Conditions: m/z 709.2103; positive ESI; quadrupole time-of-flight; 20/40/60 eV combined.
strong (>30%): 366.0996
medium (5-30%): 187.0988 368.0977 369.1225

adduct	[2M+Na]+
neutral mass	343.1103
formula	C16H17N5O2S
precursor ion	C32H34N10NaO4S2+
fragments	366.0996 C16H17N5NaO2S+
groups	aniline nitrogen, nitrile, sulfonamide, benzene ring, piperidine
name	1-(3-cyanopyrazin-2-yl)-N-phenylpiperidine-3-sulfonamide
smiles	N#Cc1nccnc1N1CCCC(S(=O)(=O)Nc2ccccc2)C1
